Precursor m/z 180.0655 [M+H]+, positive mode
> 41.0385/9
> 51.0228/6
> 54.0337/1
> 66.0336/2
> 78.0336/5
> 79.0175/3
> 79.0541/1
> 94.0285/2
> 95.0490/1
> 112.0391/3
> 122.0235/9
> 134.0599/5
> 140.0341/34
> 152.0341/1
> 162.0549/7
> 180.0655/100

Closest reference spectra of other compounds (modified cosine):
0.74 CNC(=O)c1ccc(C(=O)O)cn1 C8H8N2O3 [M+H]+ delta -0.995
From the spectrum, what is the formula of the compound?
C9H9NO3
Which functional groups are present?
carboxylic acid; pyridine
Putative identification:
1-cyclopropyl-6-oxo-1,6-dihydropyridine-3-carboxylic acid
Which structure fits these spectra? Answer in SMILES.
O=C(O)c1ccc(=O)n(C2CC2)c1
Which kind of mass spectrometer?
Orbitrap ID-X, MSn scans merged into one pseudo-MS2
Which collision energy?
NCE 15/20/30/40/60 merged
